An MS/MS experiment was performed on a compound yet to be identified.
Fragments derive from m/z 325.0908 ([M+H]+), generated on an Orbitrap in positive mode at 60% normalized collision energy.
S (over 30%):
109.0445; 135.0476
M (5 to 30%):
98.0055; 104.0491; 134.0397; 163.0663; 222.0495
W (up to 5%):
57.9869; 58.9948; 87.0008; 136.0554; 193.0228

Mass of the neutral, [M+H]+ basis: 325.0908 - 1.0073 = 324.0835 Da
Q: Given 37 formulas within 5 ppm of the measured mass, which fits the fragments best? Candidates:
C9H17FN6O2S2 -1.0 ppm, 90%
C17H13FN4S -3.0 ppm, 100%
C11H12F4N4O3 -3.2 ppm, 92%
C10H18FN4O3PS +4.3 ppm, 95%
C12H16F3N2O3P -4.8 ppm, 92%
The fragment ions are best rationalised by C17H13FN4S (delta -3.0 ppm, RDBE 13).
Sub-formulas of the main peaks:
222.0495 C10H9FN3S+, loss of C7H5N
193.0228 C9H6FN2S+, loss of C8H8N2
109.0445 C7H6F+, loss of C10H8N4S; fluorobenzyl
104.0491 C7H6N+, loss of C10H8FN3S
57.9869 C2H2S+, loss of C15H12FN4
Putative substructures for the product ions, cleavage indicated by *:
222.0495 *CSc1nc(Cc2ccc(F)cc2)nn1*
109.0445 *Cc1ccc(F)cc1
104.0491 *N=C(*)c1ccccc1
Hence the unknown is Fc1ccc(Cc2nc3n(n2)N=C(c2ccccc2)CS3)cc1, corresponding to C17H13FN4S.
